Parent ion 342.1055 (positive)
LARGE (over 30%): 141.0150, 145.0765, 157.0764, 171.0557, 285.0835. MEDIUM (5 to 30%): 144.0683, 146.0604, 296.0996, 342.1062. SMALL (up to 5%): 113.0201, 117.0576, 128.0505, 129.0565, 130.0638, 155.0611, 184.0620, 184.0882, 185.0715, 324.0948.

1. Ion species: [M+H]+
2. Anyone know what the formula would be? C18H13F2N3O2
3. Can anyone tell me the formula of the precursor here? C18H14F2N3O2+
4. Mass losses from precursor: H2O (water) to 324.0948
5. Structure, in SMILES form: O=C(CNC(=O)c1ccc(F)c(F)c1)Nc1ccc2ncccc2c1
6. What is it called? 2-[(3,4-difluorophenyl)formamido]-N-(quinolin-6-yl)acetamide
7. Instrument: Bruker timsTOF Pro 2
8. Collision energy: 40 eV
9. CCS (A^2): 185.8
